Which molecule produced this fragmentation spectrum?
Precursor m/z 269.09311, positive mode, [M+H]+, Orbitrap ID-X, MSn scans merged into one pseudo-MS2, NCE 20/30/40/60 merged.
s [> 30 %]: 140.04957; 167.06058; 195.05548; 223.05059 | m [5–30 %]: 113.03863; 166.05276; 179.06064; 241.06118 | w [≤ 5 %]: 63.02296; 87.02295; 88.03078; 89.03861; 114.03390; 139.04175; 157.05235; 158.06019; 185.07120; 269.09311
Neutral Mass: 268.0848
Precursor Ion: C15H13N2O3+
Fragments: 241.06118 C13H9N2O3+, 223.05059 C13H7N2O2+, 195.05548 C12H7N2O+, 179.06064 C12H7N2+, 167.06058 C11H7N2+
Neutral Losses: C2H4 (ethylene) to 241.06118, C2H6O (ethanol) to 223.05059
Formula: C15H12N2O3
Rdbe: 11
Groups: ester; benzene ring; pyridine
Smiles: CCOC(=O)c1c[nH]c2c(ccc3cccnc32)c1=O
